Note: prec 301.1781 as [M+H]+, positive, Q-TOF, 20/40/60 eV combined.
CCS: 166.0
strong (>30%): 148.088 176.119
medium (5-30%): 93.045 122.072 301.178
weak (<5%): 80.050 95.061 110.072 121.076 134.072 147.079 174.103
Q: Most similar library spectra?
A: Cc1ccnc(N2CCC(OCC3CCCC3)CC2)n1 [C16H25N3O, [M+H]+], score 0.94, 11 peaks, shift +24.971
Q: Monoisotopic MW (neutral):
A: 300.1699
Q: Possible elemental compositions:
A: C12H21FN6O2 (-0.6 ppm), C17H23F3O (+2.4 ppm), C15H20N6O (+3.2 ppm); 22 CHNOPSFCl formulas within 10 ppm
Q: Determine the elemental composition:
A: C15H20N6O
Q: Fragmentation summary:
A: 176.119 C10H14N3+, 148.088 C8H10N3+, 122.072 C6H8N3+, 93.045 C5H5N2+
Q: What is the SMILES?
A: CNC(=O)c1ccn(C2CCCN(c3nccc(C)n3)C2)n1
